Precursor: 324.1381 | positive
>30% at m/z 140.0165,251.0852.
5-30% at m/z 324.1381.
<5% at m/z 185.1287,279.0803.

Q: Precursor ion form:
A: [M+H]+
Q: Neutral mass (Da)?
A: 323.1304
Q: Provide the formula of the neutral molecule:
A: C15H21N3O3S
Q: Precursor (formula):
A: C15H22N3O3S+
Q: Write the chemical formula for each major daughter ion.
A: 251.0852 C12H15N2O2S+, 140.0165 C6H6NOS+
Q: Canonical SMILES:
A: Cc1nc(C)c(C(=O)N2C(C(=O)N(C)C)CC3OCCC32)s1
Q: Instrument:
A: Orbitrap ID-X
Q: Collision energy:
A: NCE 20
